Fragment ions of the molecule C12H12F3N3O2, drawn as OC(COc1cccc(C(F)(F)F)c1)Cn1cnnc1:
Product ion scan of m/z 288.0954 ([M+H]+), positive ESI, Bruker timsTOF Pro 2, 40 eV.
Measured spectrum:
mz,intensity
70.0403,90
82.0402,15
83.0479,16
110.0719,9
126.0668,80
127.0361,31
133.0452,29
141.0517,8
143.0310,27
145.0265,100
147.0427,13
153.0522,23
163.0370,29
169.0466,12
173.0328,22
175.0370,43
Ion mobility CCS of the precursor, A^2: 165.9
